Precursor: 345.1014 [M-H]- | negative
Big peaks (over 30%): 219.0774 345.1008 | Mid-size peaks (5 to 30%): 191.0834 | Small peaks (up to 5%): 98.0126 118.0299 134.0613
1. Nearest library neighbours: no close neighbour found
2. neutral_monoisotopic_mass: 346.1084
3. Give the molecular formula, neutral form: C18H19ClN2O3
4. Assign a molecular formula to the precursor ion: C18H18ClN2O3-
5. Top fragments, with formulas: 219.0774 C11H11N2O3-, 191.0834 C10H11N2O2-
6. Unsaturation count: 10
7. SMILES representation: COc1ccc(CNC(=O)CNC(=O)c2ccc(C)cc2Cl)cc1
8. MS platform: Bruker timsTOF Pro 2
9. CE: stepped 20/40/60 eV
10. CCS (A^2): 187.7
